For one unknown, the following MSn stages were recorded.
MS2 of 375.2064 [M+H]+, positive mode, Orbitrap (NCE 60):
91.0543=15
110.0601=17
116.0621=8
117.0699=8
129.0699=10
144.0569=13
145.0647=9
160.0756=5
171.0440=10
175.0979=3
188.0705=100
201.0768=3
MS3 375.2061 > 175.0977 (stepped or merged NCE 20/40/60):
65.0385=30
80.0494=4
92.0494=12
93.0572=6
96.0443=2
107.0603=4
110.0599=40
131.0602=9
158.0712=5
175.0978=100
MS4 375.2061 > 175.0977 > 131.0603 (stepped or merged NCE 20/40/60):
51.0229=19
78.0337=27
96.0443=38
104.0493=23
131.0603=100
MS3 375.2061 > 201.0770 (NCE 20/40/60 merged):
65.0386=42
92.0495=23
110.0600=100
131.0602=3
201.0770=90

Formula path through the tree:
C24H27N2O2+ -(C12H16N)-> C12H11NO2+
Q: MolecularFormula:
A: C24H26N2O2
Q: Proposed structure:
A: O=C1CCCc2cc(C(=O)N3CC(c4ccccc4)C4CCCC43)ccc2N1
